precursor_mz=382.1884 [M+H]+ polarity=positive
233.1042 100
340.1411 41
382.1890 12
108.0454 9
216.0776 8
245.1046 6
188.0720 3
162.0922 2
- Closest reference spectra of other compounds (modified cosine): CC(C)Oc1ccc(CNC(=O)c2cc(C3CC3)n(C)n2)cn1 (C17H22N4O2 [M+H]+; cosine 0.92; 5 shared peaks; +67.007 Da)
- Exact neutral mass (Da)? 381.1801
- Formulas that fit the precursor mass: C11H25FN9O3P (+2.4 ppm), C20H23N5O3 (+2.7 ppm), C20H31NO2S2 (+3.9 ppm), C15H21F2N9O (-6.8 ppm); 58 CHNOPSFCl formulas within 10 ppm
- Which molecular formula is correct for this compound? C20H23N5O3
- Compound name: 1-(4-methoxyphenyl)-5-methyl-N-{[6-(propan-2-yloxy)pyridin-3-yl]methyl}-1H-1,2,3-triazole-4-carboxamide
- Identify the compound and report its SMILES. COc1ccc(-n2nnc(C(=O)NCc3ccc(OC(C)C)nc3)c2C)cc1
- Instrument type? Bruker timsTOF Pro 2
- CE: 20 eV
- CCS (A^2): 207.5
